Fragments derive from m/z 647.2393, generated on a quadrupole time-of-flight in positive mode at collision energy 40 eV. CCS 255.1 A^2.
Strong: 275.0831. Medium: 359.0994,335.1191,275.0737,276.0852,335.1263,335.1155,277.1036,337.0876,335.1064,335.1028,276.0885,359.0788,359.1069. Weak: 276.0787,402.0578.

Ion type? [2M+Na]+. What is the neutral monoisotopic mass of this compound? 312.1256. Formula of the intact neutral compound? C13H20N4O3S.
